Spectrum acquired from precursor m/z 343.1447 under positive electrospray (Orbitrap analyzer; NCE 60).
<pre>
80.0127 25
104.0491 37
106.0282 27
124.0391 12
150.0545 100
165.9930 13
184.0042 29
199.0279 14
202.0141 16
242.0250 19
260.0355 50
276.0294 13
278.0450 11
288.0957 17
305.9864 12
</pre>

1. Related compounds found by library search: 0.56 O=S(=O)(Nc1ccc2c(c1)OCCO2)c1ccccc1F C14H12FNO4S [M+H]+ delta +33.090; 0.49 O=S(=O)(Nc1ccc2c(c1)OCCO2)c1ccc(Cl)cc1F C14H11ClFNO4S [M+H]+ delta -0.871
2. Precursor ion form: [M+Na]+
3. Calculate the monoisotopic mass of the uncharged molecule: 320.1558
4. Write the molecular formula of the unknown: C17H24N2O2S
5. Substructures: sulfonamide, benzene ring, pyridine
6. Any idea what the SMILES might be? CCCCN(CCCC)S(=O)(=O)c1cccc2cccnc12
